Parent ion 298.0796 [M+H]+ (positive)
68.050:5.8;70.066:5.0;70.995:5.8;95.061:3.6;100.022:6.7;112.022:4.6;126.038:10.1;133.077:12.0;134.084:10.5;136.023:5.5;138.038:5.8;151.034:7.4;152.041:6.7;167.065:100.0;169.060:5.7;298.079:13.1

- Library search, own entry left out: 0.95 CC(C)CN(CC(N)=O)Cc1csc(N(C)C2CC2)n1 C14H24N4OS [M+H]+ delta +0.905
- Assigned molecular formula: C11H15N5OS2
- Precursor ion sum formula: C11H16N5OS2+
- Ring/double-bond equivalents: 7
- Structural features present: thioether; thiazole
- Structure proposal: CN(c1nc(CSc2n[nH]c(=O)n2C)cs1)C1CC1
- Instrument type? Bruker timsTOF Pro 2
- Which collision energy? stepped 20/40/60 eV
- CCS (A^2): 164.8
